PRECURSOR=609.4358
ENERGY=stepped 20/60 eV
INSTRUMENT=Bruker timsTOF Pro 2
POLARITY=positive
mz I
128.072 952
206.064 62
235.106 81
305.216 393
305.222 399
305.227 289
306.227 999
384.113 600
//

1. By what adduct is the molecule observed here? [2M+H]+
2. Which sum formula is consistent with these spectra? C18H28N2O2
3. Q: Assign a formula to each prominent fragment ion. 305.222 C18H29N2O2+; 128.072 C6H10NO2+
4. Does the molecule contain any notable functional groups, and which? urea, benzene ring, piperidine
5. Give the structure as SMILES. CCOC1CCN(C(=O)NC(C)c2cc(C)cc(C)c2)CC1
